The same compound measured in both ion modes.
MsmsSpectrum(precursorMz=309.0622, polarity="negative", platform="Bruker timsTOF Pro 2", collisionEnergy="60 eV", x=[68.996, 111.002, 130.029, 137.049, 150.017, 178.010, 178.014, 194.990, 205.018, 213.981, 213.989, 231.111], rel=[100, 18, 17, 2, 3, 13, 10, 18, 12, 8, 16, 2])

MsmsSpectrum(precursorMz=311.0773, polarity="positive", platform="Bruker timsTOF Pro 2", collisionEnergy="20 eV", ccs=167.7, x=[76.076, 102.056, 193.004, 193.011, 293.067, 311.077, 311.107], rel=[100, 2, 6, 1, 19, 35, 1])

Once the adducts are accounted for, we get 310.0695 from 309.0622 as [M-H]-; 310.0700 from 311.0773 as [M+H]+.
Composition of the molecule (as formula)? C12H14ClF3N2O2
For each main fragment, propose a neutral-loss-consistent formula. from the [M-H]- precursor, 178.010 C9H2F2NO-; 150.017 C5H3F3NO-; 130.029 C8H4NO-; 68.996 CF3-
Molecular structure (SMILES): CN(CCO)C(=O)NC(c1ccc(Cl)cc1)C(F)(F)F
